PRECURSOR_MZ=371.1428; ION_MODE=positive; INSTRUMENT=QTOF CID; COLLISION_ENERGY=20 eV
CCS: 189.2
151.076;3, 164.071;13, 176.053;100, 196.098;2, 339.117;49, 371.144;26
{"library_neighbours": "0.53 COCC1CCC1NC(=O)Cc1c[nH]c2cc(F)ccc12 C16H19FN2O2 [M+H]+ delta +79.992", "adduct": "[M+H]+", "neutral_mass": "370.1351", "candidate_formulas": "C20H22N2O3S (+1.1 ppm), C13H25ClFN4O3P (+5.0 ppm), C15H28FO5PS (-6.4 ppm), C12H23FN4O6S (+8.9 ppm); 103 CHNOPSFCl formulas within 10 ppm", "formula": "C20H22N2O3S", "precursor_ion": "C20H23N2O3S+", "smiles": "COC(C(=O)NC(C)(C)c1nc2ccccc2s1)c1cccc(OC)c1"}
